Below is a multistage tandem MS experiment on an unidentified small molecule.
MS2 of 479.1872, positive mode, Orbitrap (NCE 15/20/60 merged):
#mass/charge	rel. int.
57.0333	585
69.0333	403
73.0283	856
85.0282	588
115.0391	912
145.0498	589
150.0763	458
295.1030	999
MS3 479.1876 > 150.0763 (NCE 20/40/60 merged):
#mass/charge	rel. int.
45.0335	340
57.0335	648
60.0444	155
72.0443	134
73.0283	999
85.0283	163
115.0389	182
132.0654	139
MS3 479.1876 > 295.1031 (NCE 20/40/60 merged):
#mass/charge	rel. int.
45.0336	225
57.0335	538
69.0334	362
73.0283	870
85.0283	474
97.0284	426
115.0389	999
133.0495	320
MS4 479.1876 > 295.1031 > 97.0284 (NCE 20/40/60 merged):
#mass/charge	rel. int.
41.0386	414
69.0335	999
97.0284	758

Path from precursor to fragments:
C19H31N2O12+ -(C8H12N2O3)-> C11H19O9+ -(C6H14O7)-> C5H5O2+
1. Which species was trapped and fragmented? [M+NH4]+
2. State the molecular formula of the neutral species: C19H27NO12
3. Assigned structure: O=[N+]([O-])CCc1ccc(OC2OC(COC3OCC(O)C(O)C3O)C(O)C(O)C2O)cc1
4. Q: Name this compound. Thalictricoside
5. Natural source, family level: Alismataceae
